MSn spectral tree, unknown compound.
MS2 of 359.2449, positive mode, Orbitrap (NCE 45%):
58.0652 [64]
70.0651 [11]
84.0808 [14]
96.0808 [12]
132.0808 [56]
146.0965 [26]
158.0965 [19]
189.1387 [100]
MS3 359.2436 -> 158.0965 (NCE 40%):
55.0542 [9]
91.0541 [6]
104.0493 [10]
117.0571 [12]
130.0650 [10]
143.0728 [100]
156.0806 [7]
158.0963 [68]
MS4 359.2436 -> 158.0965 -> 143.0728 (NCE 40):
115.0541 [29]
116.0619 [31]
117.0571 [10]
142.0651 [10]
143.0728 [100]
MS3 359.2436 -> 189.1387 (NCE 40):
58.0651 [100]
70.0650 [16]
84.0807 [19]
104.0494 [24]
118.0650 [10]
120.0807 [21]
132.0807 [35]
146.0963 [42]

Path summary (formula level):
C20H31N4O2+ -(C9H19N3O2)-> C11H12N+ -(CH3)-> C10H9N+
C20H31N4O2+ -(C8H14N2O2)-> C12H17N2+
Question: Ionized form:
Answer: [M+H]+
Question: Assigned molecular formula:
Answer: C20H30N4O2
Question: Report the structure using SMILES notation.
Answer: C1C(NC(C)=O)CCCN1C(=O)CN1CCCN(c2ccccc2)CC1
